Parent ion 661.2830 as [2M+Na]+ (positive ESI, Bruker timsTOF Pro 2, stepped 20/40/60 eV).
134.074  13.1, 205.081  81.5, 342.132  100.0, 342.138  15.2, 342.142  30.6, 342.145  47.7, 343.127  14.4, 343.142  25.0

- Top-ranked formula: C15H21N5OS
- Name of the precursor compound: 1-{4H,5H,6H,7H,8H,9H-cycloocta[d][1,3]thiazol-2-yl}-3-[2-(1H-pyrazol-1-yl)ethyl]urea
- In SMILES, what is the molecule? O=C(NCCn1cccn1)Nc1nc2c(s1)CCCCCC2
